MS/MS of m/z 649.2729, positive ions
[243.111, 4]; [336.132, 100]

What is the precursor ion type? [2M+Na]+. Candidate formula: C17H19N3O3. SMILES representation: O=C(NC1CC(=O)N(CCOc2ccccc2)C1)c1ccc[nH]1. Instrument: Bruker timsTOF Pro 2. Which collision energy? 20/40/60 eV combined. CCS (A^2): 234.2.
